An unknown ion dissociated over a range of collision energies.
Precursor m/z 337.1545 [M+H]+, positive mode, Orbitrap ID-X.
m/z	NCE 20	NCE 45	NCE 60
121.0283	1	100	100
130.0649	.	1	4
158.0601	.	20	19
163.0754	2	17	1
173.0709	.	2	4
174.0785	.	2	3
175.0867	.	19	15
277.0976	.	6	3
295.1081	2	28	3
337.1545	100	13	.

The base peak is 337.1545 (C20H21N2O3+) when the collision energy is low and 121.0283 (C7H5O2+) when it is high.
{"fragments": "295.1081 C17H15N2O3+, 175.0867 C10H11N2O+, 163.0754 C10H11O2+, 158.0601 C10H8NO+, 121.0283 C7H5O2+", "formula": "C20H20N2O3", "smiles": "CC(C)Oc1ccc(C(=O)NCc2cncc(-c3ccoc3)c2)cc1"}
